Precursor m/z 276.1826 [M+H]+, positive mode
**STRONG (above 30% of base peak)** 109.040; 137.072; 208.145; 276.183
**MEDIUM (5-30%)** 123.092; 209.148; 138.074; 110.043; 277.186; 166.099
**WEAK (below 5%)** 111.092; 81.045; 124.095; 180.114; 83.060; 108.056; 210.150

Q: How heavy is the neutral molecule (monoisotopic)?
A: 275.1746
Q: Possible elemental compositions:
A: C14H21N5O (+2.6 ppm), C9H21F4N5 (+7.3 ppm), C11H25N5OS (-9.7 ppm); 8 CHNOPSFCl formulas within 10 ppm
Q: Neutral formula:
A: C14H21N5O
Q: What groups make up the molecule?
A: amide; pyrazole
Q: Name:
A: 1-ethyl-3-methyl-N-[2-methyl-3-(1H-pyrazol-1-yl)propyl]-1H-pyrazole-5-carboxamide
Q: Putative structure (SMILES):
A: CCn1nc(C)cc1C(=O)NCC(C)Cn1cccn1
Q: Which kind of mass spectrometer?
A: Bruker timsTOF Pro 2
Q: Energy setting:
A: stepped 20/40/60 eV
Q: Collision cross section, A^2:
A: 166.7
